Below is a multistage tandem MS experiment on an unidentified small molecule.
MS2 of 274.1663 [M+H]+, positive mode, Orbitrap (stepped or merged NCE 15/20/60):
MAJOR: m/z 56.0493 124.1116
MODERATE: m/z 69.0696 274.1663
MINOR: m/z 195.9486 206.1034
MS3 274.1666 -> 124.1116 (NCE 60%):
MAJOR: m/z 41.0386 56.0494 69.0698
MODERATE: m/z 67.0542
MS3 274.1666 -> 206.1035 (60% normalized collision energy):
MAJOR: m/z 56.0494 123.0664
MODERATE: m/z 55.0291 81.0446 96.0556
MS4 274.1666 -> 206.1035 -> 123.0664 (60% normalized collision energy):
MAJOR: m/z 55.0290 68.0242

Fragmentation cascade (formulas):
C14H20N5O+ -(C6H6N4O)-> C8H14N+
C14H20N5O+ -(C5H8)-> C9H12N5O+ -(C4H5NO)-> C5H7N4+
{"formula": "C14H19N5O", "smiles": "Cn1ccc(-c2noc(C3CCN3C3CCCC3)n2)n1"}
